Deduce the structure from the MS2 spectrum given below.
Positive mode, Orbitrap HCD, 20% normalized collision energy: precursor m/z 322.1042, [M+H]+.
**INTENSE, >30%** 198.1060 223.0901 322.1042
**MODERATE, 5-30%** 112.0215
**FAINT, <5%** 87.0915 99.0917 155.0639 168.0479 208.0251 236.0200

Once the [M+H]+ adduct is accounted for, M = 322.1042 - 1.0073 = 321.0969 Da.
Entry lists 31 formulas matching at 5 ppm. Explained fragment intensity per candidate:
C15H19N3OS2 -0.1 ppm, 100%
C14H21ClFNO2S +1.1 ppm, 88%
C12H17F2N3O3S +3.3 ppm, 94%
C12H20FN3O2S2 -3.7 ppm, 94%
Fragment-based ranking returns C15H19N3OS2; error = -0.1 ppm, RDBE = 8.
Interpretation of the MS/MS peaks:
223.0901 C11H15N2OS+, loss of C4H5NS
198.1060 C9H16N3S+, loss of C6H4OS
112.0215 C5H6NS+, loss of C10H14N2OS
87.0915 C4H11N2+, loss of C11H9NOS2
The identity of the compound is c1csc(CC(=O)N2CCN(Cc3nc(C)cs3)CC2)c1, formula C15H19N3OS2.
